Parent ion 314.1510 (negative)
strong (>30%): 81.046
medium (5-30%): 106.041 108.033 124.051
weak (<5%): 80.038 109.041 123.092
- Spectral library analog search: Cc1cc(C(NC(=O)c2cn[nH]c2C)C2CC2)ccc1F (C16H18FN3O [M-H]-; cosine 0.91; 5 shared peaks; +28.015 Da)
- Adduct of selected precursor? [M-H]-
- Formula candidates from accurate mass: C17H21N3O3 (0.0 ppm), C8H23FN7O3P (-0.4 ppm), C12H22ClN7O (+2.7 ppm), C11H22N7O2P (+3.2 ppm), C11H23F2N3O5 (-7.3 ppm); 34 CHNOPSFCl formulas within 10 ppm
- Top-ranked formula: C17H21N3O3
- Assign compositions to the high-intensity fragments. 124.051 C5H6N3O-; 108.033 C5H4N2O-; 106.041 C5H4N3-; 81.046 C4H5N2-; 80.038 C4H4N2-
- Substructure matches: carboxylic acid; amide; benzene ring; pyrazole
- Top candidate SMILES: N(CCc1ccc(C(=O)O)cc1)C(=O)c1cn(C(C)C)nc1C
- MS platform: Bruker timsTOF Pro 2
- Energy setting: 60 eV
- Collision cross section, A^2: 179.0
